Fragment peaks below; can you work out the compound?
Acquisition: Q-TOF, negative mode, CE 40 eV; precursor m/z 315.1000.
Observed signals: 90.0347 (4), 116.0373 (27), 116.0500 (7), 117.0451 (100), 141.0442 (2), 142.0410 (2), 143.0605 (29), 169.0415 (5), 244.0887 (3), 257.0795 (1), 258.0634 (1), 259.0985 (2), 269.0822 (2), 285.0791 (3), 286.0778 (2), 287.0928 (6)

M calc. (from [M-H]-): 315.1000 + 1.0073 = 316.1073 Da
Of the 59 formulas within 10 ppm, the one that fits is C17H12N6O (+0.1 ppm, RDBE 15).
Candidate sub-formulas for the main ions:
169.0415 C10H5N2O-, loss of C7H6N4
143.0605 C9H7N2-, loss of C8H4N4O
90.0347 C6H4N-, loss of C11H7N5O
Assign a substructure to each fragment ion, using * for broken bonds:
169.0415 *C(=O)Nc1cnc2ccccc2c1
143.0605 *Nc1cnc2ccccc2c1
What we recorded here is N-(quinolin-3-yl)-3-(1H-1,2,3,4-tetrazol-1-yl)benzamide, with formula C17H12N6O and SMILES O=C(Nc1cnc2ccccc2c1)c1cccc(-n2cnnn2)c1.
